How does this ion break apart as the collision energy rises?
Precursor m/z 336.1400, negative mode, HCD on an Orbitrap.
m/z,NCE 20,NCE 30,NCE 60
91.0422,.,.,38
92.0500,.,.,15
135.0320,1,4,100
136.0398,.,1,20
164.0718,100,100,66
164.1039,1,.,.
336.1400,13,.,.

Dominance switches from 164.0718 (C9H10NO2-) to 135.0320 (C7H5NO2-) across the collision energy range.
Adduct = [M-H]-
Fragments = 164.0718 C9H10NO2-, 136.0398 C7H6NO2-, 135.0320 C7H5NO2-, 92.0500 C6H6N-, 91.0422 C6H5N-
Formula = C16H23N3O3S
Smiles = CCOC(=O)c1ccc(NC(=S)NCCN2CCOCC2)cc1
